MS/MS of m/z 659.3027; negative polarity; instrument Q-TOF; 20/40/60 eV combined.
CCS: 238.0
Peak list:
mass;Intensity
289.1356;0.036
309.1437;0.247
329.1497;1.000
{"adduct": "[2M-H]-", "formula": "C16H21F3N2O2", "smiles": "CC1(C)CN(CC(F)(F)F)CCN1C(=O)Cc1cccc(O)c1"}
